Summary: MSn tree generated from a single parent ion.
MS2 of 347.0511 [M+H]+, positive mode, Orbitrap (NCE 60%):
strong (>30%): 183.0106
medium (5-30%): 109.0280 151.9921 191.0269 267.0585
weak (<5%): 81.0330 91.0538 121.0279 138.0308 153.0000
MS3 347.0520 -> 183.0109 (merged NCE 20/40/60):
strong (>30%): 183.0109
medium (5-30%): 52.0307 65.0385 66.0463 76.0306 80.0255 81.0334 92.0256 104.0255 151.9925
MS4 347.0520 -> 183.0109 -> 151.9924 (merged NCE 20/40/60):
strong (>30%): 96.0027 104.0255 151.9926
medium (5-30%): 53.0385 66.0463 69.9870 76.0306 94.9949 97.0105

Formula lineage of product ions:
C16H15N2O3S2+ -(C8H8N2S)-> C8H7O3S+ -(CH3O)-> C7H4O2S+
- Molecular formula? C16H14N2O3S2
- Any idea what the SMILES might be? Cc1nc2cc(NC(=O)c3ccccc3S(C)(=O)=O)ccc2s1
